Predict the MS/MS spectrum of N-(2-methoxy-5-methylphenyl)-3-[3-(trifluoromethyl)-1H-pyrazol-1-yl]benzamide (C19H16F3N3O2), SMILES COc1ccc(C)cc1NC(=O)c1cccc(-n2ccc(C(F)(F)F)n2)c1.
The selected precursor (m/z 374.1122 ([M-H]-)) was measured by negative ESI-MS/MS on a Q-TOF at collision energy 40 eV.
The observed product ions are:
135.0180 70 C4H2F3N2-
148.0405 100 C8H6NO2-
211.0485 7 C10H6F3N2-
247.0856 7
359.0890 5 C18H12F3N3O2-
